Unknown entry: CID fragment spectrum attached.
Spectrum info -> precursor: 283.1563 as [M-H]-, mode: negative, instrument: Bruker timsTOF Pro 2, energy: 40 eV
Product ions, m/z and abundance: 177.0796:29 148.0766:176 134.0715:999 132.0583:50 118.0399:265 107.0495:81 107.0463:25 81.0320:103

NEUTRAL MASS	284.1637
PRECURSOR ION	C16H19N4O-
FRAGMENTS	148.0766 C9H10NO-; 134.0715 C7H8N3-; 118.0399 C6H4N3-
FORMULA	C16H20N4O
RDBE	9
GROUPS	amide, benzene ring, piperidine
SMILES	Cc1ccc(C(=O)N2CCCCC2c2nc[nH]n2)c(C)c1
